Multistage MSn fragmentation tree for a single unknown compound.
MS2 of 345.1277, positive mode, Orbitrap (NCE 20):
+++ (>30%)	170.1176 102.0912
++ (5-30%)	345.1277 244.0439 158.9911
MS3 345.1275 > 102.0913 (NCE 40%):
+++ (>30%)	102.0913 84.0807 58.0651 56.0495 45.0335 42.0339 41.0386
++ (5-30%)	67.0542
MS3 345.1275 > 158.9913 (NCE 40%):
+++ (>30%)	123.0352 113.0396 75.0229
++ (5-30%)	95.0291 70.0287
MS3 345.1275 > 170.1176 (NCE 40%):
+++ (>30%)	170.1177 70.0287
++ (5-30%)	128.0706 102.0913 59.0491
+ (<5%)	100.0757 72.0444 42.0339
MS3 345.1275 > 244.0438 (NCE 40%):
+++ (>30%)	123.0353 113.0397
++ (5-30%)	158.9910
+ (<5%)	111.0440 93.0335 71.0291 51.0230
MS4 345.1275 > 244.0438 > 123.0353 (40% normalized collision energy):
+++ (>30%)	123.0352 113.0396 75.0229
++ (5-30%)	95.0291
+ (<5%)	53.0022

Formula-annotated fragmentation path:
C15H22FN2O4S+ -(C10H10FNO3S)-> C5H12NO+
C15H22FN2O4S+ -(C9H18N2O2)-> C6H4FO2S+
C15H22FN2O4S+ -(C6H6FNO2S)-> C9H16NO2+
C15H22FN2O4S+ -(C5H11NO)-> C10H11FNO3S+ -(C7H2FO)-> C3H9NO2S+
{"adduct": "[M+H]+", "formula": "C15H21FN2O4S", "smiles": "CC1CN(C(=O)CCCNS(=O)(=O)c2ccc(F)cc2)CCO1"}
